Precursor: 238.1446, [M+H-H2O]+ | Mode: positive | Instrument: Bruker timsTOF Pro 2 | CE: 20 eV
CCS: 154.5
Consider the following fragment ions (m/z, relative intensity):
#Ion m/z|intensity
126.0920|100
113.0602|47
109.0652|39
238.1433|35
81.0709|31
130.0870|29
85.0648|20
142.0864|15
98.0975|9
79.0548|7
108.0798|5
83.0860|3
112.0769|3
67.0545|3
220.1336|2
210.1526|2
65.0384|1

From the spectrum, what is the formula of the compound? C13H21NO4. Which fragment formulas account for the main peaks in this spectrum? 126.0920 C7H12NO+; 113.0602 C6H9O2+; 109.0652 C7H9O+. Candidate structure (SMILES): O=C(O)C(CNC(=O)C1CCCOC1)CC1CC1.
